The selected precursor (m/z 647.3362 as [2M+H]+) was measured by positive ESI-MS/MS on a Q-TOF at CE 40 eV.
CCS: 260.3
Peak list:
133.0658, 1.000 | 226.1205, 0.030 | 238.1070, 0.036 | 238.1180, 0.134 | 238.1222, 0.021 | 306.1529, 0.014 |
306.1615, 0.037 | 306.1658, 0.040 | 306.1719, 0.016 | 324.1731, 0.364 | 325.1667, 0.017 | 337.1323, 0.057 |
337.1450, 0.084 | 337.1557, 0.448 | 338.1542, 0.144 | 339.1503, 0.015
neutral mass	323.1634
formula	C19H21N3O2
precursor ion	C38H43N6O4+
fragments	306.1615 C19H20N3O+; 133.0658 C9H9O+
rdbe	11
smiles	Cc1ccc(C(=O)Nc2ccccc2CN2CCNC2=O)c(C)c1
name	2,4-dimethyl-N-{2-[(2-oxoimidazolidin-1-yl)methyl]phenyl}benzamide
